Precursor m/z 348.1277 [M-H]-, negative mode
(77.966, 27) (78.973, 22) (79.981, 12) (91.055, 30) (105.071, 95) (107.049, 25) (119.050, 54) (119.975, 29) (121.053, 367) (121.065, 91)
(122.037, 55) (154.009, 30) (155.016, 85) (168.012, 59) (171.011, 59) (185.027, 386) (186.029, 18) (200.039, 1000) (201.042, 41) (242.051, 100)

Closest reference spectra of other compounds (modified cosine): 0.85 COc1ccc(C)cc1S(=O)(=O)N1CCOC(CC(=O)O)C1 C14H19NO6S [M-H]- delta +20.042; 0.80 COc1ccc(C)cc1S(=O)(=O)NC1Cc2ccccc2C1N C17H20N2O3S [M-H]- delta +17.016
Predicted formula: C18H23NO4S
Which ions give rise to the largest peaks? 200.039 C8H10NO3S-; 185.027 C8H9O3S-; 155.016 C7H7O2S-; 121.065 C8H9O-; 105.071 C8H9-
Which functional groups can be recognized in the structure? alcohol, methoxy, sulfonamide, benzene ring
Identify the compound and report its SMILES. c1(S(=O)(=O)NC(CO)Cc2ccccc2C)cc(C)ccc1OC
MS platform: Bruker timsTOF Pro 2
Which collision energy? 40 eV
CCS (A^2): 180.6
